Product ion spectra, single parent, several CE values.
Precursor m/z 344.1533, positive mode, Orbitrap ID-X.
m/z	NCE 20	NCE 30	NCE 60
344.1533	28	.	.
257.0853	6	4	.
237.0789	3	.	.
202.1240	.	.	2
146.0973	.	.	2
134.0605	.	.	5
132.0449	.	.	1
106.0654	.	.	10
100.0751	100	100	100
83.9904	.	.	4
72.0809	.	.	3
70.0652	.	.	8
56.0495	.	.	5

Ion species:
[M+H]+
Anyone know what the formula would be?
C17H21N5OS
Elucidated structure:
CCC(c1ccccc1)c1nn2c(CN3CCOCC3)nnc2s1
